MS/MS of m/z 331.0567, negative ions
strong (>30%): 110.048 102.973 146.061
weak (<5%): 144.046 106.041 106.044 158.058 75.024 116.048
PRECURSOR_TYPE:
[M-H]-
What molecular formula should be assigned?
C13H14F2N2O4S
Equivalents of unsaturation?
7
Which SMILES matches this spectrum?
o1c(CC)nnc1CS(=O)(=O)Cc1cccc(OC(F)F)c1
Library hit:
2-({[3-(difluoromethoxy)phenyl]methanesulfonyl}methyl)-5-ethyl-1,3,4-oxadiazole
MS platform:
Bruker timsTOF Pro 2
CE:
60 eV
CCS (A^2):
164.3
